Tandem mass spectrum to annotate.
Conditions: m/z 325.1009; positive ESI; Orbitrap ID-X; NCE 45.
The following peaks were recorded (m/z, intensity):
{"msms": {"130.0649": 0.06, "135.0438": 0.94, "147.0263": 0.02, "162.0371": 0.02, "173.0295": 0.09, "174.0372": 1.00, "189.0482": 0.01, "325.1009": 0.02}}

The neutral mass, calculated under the [M+H]+ assumption, is 325.1009 - 1.0073 = 324.0936 Da.
formula_candidates=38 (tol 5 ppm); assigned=C18H16N2O2S; error=+1.2 ppm; rdbe=12
Assign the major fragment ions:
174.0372 C10H8NS+, loss of C8H9NO2
173.0295 C10H7NS+, loss of C8H10NO2
135.0438 C8H7O2+, loss of C10H10N2S; methylenedioxybenzyl or methoxybenzoyl
130.0649 C9H8N+, loss of C9H9NO2S
Rough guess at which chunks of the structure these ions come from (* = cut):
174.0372 *Cc1cccnc1-c1cccs1
173.0295 *Cc1cccnc1-c1cccs1
135.0438 *C(=O)c1ccccc1OC
Correct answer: COc1ccccc1C(=O)NCc1cccnc1-c1cccs1 with formula C18H16N2O2S
